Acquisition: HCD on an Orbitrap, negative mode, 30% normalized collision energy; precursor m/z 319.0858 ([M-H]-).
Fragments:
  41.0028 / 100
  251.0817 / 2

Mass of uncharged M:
320.0928
Which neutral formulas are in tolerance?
C16H17ClN2O3 (+1.0 ppm), C15H9FN8 (-1.1 ppm), C15H17N2O4P (+1.5 ppm), C9H23Cl2N4O2P (-1.5 ppm); 35 CHNOPSFCl formulas within 5 ppm
Which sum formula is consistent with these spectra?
C16H17ClN2O3
Substructures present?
amide; benzene ring; aryl chloride
SMILES:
CC1(NC(=O)c2cc(-c3cccc(Cl)c3)no2)CCOCC1
